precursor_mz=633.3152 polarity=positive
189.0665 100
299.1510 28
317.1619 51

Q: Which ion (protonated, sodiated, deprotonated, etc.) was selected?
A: [2M+H]+
Q: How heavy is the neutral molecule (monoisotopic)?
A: 316.1535
Q: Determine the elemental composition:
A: C16H20N4O3
Q: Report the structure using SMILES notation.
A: CN(C)c1nc2cc(C(=O)NCCC3CCC(=O)N3)ccc2o1
Q: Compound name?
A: 2-(dimethylamino)-N-[2-(5-oxopyrrolidin-2-yl)ethyl]-1,3-benzoxazole-5-carboxamide
Q: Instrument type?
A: Bruker timsTOF Pro 2
Q: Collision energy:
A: 40 eV
Q: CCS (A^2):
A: 230.0
